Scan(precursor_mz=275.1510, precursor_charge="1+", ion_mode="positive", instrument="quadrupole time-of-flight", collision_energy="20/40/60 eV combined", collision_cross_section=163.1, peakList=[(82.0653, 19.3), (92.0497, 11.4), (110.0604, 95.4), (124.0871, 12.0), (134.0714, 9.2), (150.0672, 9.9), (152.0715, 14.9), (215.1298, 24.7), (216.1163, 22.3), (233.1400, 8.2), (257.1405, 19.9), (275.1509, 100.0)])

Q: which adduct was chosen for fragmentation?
[M+H]+
Top-ranked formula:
C14H18N4O2
Which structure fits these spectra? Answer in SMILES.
CC(=O)N1CC2CC2(C(=O)Nc2cc3n(n2)CCC3)C1
